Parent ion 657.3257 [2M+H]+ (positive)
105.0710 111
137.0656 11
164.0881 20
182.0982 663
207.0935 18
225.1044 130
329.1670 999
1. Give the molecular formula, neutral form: C19H21FN2O2
2. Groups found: urea; benzene ring; morpholine; aryl fluoride
3. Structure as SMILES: CC(NC(=O)N1CCOC(c2ccc(F)cc2)C1)c1ccccc1
4. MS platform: Bruker timsTOF Pro 2
5. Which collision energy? stepped 20/40/60 eV
6. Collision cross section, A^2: 255.3
